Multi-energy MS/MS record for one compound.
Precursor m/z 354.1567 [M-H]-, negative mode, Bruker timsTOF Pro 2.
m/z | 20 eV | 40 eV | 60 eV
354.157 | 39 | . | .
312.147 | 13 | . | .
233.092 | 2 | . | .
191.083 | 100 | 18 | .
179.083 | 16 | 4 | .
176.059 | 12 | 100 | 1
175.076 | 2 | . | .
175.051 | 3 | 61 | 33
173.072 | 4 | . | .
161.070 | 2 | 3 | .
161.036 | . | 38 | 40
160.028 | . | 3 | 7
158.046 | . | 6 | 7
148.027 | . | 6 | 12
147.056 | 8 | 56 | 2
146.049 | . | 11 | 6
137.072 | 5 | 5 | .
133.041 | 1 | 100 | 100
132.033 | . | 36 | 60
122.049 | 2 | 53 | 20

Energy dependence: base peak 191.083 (C10H11N2O2-) at low CE -> 133.041 (C7H5N2O-) at high CE.
Molecular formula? C18H21N5O3. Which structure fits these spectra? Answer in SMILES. COc1ccc(NC(C)=O)c(NCc2cc(-c3cnn(C)c3C)no2)c1.
